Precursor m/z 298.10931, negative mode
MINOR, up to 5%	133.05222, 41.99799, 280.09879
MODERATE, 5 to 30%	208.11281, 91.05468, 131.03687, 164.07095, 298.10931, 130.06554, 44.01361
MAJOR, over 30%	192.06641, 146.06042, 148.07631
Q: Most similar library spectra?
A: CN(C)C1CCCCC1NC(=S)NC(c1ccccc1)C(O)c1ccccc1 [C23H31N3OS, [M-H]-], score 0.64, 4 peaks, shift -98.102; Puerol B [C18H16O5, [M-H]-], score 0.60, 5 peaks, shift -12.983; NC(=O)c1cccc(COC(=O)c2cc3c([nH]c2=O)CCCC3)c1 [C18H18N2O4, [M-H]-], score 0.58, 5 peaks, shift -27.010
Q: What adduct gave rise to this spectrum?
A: [M+HCOO]-
Q: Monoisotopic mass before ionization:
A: 253.1103
Q: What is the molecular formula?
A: C16H15NO2
Q: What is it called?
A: (5R,6S)-5,6-diphenyl-2-morpholinone
Q: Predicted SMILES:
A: N1CC(=O)OC(c2ccccc2)C1c1ccccc1
Q: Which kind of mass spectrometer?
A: Orbitrap ID-X
Q: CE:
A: merged NCE 20/30/60
